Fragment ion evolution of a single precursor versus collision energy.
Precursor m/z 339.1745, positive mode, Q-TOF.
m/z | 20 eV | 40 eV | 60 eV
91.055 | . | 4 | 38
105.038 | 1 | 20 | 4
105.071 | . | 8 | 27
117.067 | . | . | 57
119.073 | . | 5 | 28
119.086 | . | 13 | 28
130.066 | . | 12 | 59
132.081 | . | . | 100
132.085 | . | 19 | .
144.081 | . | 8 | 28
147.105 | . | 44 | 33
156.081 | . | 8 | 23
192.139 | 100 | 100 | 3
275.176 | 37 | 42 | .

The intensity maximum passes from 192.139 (C12H18NO+) at low energy to 132.081 (C9H10N+) at high energy.
- Precursor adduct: [M+H]+
- Formula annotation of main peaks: 275.176 C16H23N2O2+; 192.139 C12H18NO+; 156.081 C11H10N+; 147.105 C10H13N+; 144.081 C10H10N+; 132.081 C9H10N+; 130.066 C9H8N+; 119.086 C9H11+
- What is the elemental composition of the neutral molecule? C17H26N2O3S
- Translate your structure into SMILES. CCc1ccc(C2CN(C(=O)NC(C)CS(C)=O)CCO2)cc1
